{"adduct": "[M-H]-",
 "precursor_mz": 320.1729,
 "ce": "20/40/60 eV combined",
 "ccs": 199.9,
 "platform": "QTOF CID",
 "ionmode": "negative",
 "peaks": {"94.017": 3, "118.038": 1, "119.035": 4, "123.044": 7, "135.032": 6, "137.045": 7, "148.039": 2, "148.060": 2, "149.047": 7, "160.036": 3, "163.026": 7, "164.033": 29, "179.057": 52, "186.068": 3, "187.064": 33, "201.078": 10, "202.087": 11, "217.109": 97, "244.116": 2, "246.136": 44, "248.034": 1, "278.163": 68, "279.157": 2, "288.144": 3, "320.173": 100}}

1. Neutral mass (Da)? 321.1801
2. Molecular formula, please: C15H23N5O3
3. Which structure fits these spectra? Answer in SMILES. COc1ncnc(N(C)C)c1NC(=O)C1CCCN(C(C)=O)C1
